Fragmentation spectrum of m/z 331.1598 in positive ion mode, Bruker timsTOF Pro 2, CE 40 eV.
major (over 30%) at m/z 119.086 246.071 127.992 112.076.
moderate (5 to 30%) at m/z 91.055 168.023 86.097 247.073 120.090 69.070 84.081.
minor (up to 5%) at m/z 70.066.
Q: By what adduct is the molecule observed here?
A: [M+H]+
Q: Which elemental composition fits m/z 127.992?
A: C3H2N3OS+
Q: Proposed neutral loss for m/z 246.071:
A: C5H11N
Q: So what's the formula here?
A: C17H22N4OS
Q: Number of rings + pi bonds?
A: 9
Q: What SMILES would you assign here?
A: CC1CCCN1C(=O)Nc1nnc(C(C)(C)c2ccccc2)s1
